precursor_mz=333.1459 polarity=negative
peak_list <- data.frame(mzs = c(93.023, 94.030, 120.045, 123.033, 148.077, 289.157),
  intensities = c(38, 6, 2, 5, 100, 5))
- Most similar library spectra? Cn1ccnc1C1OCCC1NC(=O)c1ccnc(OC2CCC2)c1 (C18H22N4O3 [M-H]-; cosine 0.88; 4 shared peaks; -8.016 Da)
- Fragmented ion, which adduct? [M-H]-
- Which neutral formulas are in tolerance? C9H24ClFN6O4 (+0.1 ppm), C17H22N2O5 (+0.9 ppm), C12H23ClN6O3 (+3.5 ppm); 50 CHNOPSFCl formulas within 10 ppm
- Molecular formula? C17H22N2O5
- Elucidated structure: O=C(NC(C(=O)O)C1CCCOC1)c1ccnc(OC2CCC2)c1
- Instrument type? Bruker timsTOF Pro 2
- Which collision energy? 40 eV
- CCS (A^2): 191.2
